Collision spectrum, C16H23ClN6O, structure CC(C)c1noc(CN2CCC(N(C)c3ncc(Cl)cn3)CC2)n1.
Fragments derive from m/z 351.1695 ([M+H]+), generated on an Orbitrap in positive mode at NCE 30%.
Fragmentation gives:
- 44.0493 <4> (C2H6N+)
- 96.0804 <83> (C6H10N+)
- 97.0758 <4> (C5H9N2+)
- 144.0441 <16>
- 166.0975 <4> (C8H12N3O+)
- 186.0544 <4>
- 196.0636 <100> (C9H11ClN3+)
- 208.1444 <10> (C11H18N3O+)
- 212.0817 <3>
- 239.1061 <26> (C11H16ClN4+)
